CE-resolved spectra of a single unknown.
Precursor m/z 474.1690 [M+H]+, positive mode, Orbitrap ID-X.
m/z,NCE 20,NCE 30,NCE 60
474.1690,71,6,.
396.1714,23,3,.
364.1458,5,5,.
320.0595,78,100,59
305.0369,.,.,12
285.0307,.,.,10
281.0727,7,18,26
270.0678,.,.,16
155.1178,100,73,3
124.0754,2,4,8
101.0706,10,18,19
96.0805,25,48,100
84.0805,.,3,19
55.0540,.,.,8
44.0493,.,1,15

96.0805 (C6H10N+) becomes the base peak at high energy, while 155.1178 (C8H15N2O+) holds that role at low energy.
{"fragments": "320.0595 C15H12ClFN3O2+; 155.1178 C8H15N2O+; 101.0706 C4H9N2O+; 96.0805 C6H10N+; 84.0805 C5H10N+; 44.0493 C2H6N+", "formula": "C23H25ClFN5O3", "class": "Carboxylic acids and derivatives / Amino acids, peptides, and analogues", "name": "Sapitinib", "smiles": "CNC(=O)CN1CCC(Oc2cc3c(Nc4cccc(Cl)c4F)ncnc3cc2OC)CC1"}
